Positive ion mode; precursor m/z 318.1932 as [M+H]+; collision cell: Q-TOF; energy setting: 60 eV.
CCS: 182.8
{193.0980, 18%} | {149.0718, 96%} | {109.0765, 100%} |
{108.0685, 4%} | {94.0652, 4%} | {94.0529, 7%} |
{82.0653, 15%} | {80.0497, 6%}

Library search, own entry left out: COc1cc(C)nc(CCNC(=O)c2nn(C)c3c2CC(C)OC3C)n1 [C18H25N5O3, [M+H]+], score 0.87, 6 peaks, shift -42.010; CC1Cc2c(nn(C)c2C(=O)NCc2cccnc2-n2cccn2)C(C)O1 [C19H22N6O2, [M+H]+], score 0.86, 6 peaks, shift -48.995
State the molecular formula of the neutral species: C16H23N5O2
Which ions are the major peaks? 193.0980 C10H13N2O2+, 149.0718 C8H9N2O+, 109.0765 C6H9N2+, 94.0529 C5H6N2+, 80.0497 C5H6N+
Connectivity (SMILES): CCc1nc(CNC(=O)c2nn(C)c3c2CC(C)OC3C)c[nH]1
